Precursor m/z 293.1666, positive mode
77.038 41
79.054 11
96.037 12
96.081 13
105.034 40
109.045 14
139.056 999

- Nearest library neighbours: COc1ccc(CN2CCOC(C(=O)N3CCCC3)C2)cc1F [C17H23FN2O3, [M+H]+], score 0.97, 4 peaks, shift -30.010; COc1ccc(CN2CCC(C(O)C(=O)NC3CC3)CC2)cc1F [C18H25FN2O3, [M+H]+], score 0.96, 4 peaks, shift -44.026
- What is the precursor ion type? [M+H]+
- What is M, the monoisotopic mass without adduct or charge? 292.1587
- Which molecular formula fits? C16H21FN2O2
- Assign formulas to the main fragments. 139.056 C8H8FO+; 105.034 C7H5O+; 77.038 C6H5+
- Anything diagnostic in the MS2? 77.038 = phenyl
- Degree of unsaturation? 7
- Candidate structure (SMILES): COc1ccc(CN(C)C(=O)C2CC3CNCC32)cc1F
- Instrument: Bruker timsTOF Pro 2
- Energy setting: 40 eV
- CCS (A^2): 172.3
